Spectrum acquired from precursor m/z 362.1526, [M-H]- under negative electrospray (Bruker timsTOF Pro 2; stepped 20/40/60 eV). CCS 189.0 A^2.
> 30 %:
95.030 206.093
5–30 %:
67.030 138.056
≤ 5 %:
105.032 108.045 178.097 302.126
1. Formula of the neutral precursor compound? C18H22FN3O4
2. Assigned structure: COc1ccc(F)c(C(=O)NC2CC(Cn3cccn3)CC2O)c1OC
